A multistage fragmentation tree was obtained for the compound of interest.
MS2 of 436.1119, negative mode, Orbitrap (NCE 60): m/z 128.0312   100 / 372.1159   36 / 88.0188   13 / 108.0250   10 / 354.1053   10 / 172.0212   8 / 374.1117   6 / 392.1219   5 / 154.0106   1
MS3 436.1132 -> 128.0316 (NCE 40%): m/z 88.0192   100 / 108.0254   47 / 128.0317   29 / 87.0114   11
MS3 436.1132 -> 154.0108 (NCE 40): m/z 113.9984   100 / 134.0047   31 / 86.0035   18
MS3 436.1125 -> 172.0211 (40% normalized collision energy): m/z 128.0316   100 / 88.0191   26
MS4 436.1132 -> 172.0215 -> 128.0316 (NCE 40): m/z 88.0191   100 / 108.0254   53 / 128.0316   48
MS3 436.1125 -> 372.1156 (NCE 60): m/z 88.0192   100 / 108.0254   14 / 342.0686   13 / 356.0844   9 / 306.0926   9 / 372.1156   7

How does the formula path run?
C22H21ClF2NO4- -(C16H17ClO4)-> C6H4F2N-
C22H21ClF2NO4- -(C15H19ClO3)-> C7H2F2NO-
C22H21ClF2NO4- -(C15H17ClO2)-> C7H4F2NO2- -(CO2)-> C6H4F2N-
C22H21ClF2NO4- -(CHFO2)-> C21H20ClFNO2-
ADDUCT	[M-H]-
FORMULA	C22H22ClF2NO4
CLASS	Anilides
SMILES	c1c(NC(=O)c2cc3c(c(Cl)c2O)C(C)(C)CCC3(C)C)cc(F)c(C(=O)O)c1F
